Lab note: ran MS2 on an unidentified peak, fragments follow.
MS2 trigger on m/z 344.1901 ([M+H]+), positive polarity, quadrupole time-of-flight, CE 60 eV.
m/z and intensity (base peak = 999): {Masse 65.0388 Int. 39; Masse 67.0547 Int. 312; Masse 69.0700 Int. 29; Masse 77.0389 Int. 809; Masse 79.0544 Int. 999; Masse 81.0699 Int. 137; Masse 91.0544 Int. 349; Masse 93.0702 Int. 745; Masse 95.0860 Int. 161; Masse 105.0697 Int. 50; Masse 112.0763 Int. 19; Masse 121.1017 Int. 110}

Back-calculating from [M+H]+, 344.1901 - 1.0073 yields a neutral mass of 343.1828 Da.
Of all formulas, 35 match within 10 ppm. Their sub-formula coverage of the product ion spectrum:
C18H25N5S -0.7 ppm, 100%
C19H31Cl2N -1.5 ppm, 100%
C17H29NO4S +3.2 ppm, 100%
C20H26ClN3 +3.8 ppm, 100%
C21H21N5 +9.1 ppm, 100%
NOTE: C17H29NO4S and C21H21N5 tie on coverage -> reporting C17H29NO4S (+3.2 ppm, RDBE 4)
What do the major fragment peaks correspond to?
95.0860 C7H11+, loss of C10H19NO4S
93.0702 C7H9+, loss of C10H21NO4S
91.0544 C7H7+, loss of C10H23NO4S
81.0699 C6H9+, loss of C11H21NO4S
79.0544 C6H7+, loss of C11H23NO4S
77.0389 C6H5+, loss of C11H25NO4S
67.0547 C5H7+, loss of C12H23NO4S
Substructure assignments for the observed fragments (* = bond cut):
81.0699 *C1(*)CCCCC1
79.0544 *C1(*)CCCCC1
67.0547 *CCCCC*
Annotation: C1CCC2(CC1)C(OCC)CC2N(C)C(=O)C1CCS(=O)(=O)C1, C17H29NO4S
